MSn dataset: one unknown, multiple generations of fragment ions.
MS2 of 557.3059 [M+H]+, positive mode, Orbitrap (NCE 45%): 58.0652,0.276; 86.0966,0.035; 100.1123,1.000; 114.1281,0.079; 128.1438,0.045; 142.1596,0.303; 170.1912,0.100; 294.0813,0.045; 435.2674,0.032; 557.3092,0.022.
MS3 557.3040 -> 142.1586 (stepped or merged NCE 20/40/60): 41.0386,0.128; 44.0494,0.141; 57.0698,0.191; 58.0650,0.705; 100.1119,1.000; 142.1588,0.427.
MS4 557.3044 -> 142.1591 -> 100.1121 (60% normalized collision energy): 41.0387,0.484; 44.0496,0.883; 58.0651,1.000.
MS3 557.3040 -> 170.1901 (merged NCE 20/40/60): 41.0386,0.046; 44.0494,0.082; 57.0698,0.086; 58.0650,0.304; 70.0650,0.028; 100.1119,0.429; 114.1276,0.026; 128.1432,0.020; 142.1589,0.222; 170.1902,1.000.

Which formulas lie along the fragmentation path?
C31H45N2O5S+ -(C22H25NO5S)-> C9H20N+ -(C3H6)-> C6H14N+
C31H45N2O5S+ -(C20H21NO5S)-> C11H24N+
formula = C31H44N2O5S
name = Dronedarone
smiles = C(CCC)c1oc2ccc(NS(C)(=O)=O)cc2c1C(=O)c1ccc(OCCCN(CCCC)CCCC)cc1
